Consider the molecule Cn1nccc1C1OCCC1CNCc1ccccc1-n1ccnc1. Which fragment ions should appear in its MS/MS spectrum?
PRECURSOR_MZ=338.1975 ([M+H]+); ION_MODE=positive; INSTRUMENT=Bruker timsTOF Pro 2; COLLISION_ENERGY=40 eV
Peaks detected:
```text
(118.066 : 3)
(123.092 : 5)
(130.066 : 21)
(145.077 : 6)
(153.103 : 20)
(155.061 : 39)
(157.077 : 100)
(159.092 : 3)
(169.076 : 18)
(186.103 : 46)
```
CCS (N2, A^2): 175.0
